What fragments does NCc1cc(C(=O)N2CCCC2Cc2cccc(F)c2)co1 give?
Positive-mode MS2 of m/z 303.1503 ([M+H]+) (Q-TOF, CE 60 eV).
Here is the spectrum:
41.005 ... 2, 67.054 ... 20 = C5H7+, 68.050 ... 26 = C4H6N+, 78.034 ... 35 = C5H4N+, 80.051 ... 11, 83.029 ... 18, 95.014 ... 50 = C5H3O2+, 96.045 ... 67 = C5H6NO+, 107.013 ... 13 = C6H3O2+, 109.045 ... 100 = C7H6F+, 115.056 ... 49, 123.061 ... 11 = C8H8F+, 124.039 ... 6 = C6H6NO2+, 125.034 ... 3, 126.042 ... 19, 134.050 ... 12, 146.054 ... 11 = C10H7F+, 148.069 ... 21 = C10H9F+
